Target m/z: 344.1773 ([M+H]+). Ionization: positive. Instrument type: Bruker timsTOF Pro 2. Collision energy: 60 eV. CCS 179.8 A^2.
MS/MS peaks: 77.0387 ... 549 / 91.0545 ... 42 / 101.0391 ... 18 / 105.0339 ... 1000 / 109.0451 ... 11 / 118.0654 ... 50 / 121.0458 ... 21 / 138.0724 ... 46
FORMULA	C19H22FN3O2
SMILES	CN(C)C(CNC(=O)CNC(=O)c1ccccc1)c1cccc(F)c1
